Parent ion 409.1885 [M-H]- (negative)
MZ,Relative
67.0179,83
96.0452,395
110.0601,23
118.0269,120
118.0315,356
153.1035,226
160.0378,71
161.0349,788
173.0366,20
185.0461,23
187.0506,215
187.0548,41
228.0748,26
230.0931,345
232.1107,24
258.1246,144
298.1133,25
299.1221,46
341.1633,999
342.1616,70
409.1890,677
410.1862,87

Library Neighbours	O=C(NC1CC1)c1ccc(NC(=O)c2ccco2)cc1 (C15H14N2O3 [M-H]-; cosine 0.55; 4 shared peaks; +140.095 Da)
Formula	C22H26N4O4
Fragments	341.1633 C18H21N4O3-; 161.0349 C8H5N2O2-; 96.0452 C5H6NO-
Rdbe	12
Smiles	c1coc(C(=O)Nc2ccc(C(=O)N3CCN(C(C)C(=O)NC4CC4)CC3)cc2)c1
Instrument	Bruker timsTOF Pro 2
Collision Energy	40 eV
Ccs	218.1
